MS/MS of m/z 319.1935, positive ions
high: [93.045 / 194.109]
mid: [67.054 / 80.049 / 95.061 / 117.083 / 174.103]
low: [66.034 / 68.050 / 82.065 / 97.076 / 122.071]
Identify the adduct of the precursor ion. [M+H]+
Which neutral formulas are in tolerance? C16H30O4S (-0.8 ppm), C17H23FN4O (+2.0 ppm), C15H28FN2O2P (-3.2 ppm); 18 CHNOPSFCl formulas within 10 ppm
Which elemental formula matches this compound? C17H23FN4O
Which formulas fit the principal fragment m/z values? 194.109 C10H13FN3+, 95.061 C5H7N2+, 93.045 C5H5N2+
Identify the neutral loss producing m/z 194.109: C7H11NO
Annotation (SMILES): O=C(CC1C=CCC1)NCC1CC(F)CN1Cc1cncnc1
Instrument: Bruker timsTOF Pro 2
Collision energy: 40 eV
CCS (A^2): 175.7
